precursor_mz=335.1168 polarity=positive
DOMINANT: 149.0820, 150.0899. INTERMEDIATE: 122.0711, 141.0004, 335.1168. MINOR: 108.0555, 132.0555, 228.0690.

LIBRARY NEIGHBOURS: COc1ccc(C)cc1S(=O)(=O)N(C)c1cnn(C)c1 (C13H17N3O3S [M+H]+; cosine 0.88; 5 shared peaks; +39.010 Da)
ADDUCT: [M+H]+
FORMULA: C15H18N4O3S
FRAGMENTS: 150.0899 C7H10N4+, 149.0820 C7H9N4+, 122.0711 C6H8N3+
GROUPS: sulfonamide, benzene ring, imidazole, pyrazole
SMILES: CCOc1ccccc1S(=O)(=O)NCCn1ccn2nccc12
INSTRUMENT: Orbitrap ID-X
COLLISION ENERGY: NCE 30%
